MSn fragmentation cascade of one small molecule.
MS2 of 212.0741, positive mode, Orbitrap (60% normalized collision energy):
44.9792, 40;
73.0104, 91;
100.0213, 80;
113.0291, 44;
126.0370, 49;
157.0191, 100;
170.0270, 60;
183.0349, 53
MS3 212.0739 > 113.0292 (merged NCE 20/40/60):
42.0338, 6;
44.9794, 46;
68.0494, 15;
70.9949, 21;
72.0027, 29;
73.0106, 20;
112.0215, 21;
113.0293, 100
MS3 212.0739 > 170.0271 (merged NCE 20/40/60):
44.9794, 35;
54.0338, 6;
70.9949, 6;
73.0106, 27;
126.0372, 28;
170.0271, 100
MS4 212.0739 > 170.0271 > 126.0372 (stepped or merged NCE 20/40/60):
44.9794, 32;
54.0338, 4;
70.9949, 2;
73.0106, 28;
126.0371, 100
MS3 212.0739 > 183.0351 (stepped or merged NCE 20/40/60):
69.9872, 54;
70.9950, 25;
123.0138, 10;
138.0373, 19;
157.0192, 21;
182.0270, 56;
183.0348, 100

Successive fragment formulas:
C10H14NO2S+ -(C5H7O2)-> C5H7NS+
C10H14NO2S+ -(C3H6)-> C7H8NO2S+ -(CO2)-> C6H8NS+
C10H14NO2S+ -(C2H5)-> C8H9NO2S+
1. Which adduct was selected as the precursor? [M+H]+
2. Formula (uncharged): C10H13NO2S
3. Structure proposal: Cc1nc(C2CCCC2)sc1C(=O)O
